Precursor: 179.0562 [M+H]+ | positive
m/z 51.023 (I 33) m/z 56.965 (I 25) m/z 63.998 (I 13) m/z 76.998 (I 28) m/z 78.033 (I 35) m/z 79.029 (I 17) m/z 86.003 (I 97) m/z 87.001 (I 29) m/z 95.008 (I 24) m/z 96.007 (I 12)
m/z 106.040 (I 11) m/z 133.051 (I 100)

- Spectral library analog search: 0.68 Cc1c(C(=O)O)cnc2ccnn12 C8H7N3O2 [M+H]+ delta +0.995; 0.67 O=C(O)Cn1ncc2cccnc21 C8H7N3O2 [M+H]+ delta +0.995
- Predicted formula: C7H6N4O2
- Structure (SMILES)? Cn1ncc2c(C(=O)O)ncnc21
- Name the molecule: 1-METHYL-1H-PYRAZOLO[3,4-D]PYRIMIDINE-4-CARBOXYLIC ACID
- Instrument: Orbitrap ID-X
- Which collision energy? NCE 60
